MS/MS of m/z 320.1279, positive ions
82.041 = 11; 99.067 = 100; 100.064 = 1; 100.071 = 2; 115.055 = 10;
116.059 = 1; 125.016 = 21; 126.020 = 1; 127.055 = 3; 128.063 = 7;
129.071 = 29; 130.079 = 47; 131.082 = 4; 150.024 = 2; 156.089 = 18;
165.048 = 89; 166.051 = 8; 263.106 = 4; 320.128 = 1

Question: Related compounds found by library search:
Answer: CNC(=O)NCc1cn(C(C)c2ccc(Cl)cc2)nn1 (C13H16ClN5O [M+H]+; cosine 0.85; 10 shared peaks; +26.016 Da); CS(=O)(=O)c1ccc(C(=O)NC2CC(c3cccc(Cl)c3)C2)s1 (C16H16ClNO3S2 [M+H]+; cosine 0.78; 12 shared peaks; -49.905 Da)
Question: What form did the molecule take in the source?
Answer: [M+H]+
Question: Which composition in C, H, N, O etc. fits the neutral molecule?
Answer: C15H18ClN5O
Question: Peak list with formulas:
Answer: 165.048 C10H10Cl+; 130.079 C10H10+; 129.071 C10H9+; 125.016 C7H6Cl+; 99.067 C3H7N4+
Question: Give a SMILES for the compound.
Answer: CNC(=O)NCc1cn(C2CCCc3ccc(Cl)cc32)nn1
Question: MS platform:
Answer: Bruker timsTOF Pro 2
Question: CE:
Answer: stepped 20/40/60 eV
Question: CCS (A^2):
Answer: 177.1
